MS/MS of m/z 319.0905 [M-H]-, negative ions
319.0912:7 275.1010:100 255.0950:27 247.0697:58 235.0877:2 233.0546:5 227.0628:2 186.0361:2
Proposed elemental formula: C16H14F2N2O3
Key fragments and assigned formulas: 275.1010 C15H13F2N2O-; 247.0697 C13H9F2N2O-; 233.0546 C12H7F2N2O-
Functional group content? carboxylic acid, phenol, benzene ring, pyrimidine, aryl fluoride
Translate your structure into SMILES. CC(C)c1nc(C=Cc2c(F)ccc(O)c2F)ncc1C(=O)O
MS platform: Bruker timsTOF Pro 2
Collision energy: 20 eV
CCS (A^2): 181.9
